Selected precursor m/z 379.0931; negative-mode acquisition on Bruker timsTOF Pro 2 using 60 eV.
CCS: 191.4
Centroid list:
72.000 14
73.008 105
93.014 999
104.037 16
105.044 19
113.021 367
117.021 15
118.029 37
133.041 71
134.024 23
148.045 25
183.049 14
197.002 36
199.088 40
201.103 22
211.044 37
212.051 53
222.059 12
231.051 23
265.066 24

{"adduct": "[M-H]-", "neutral_mass": "380.1006", "candidate_formulas": "C18H18F2N2O3S (-0.6 ppm), C15H22ClF5OS (+1.0 ppm), C17H26Cl2O3S (+6.3 ppm); 169 CHNOPSFCl formulas within 10 ppm", "formula": "C18H18F2N2O3S", "precursor_ion": "C18H17F2N2O3S-", "rdbe": "10", "smiles": "O=C(Nc1ccc(S(=O)(=O)NC2CCCC2)cc1)c1ccc(F)cc1F"}
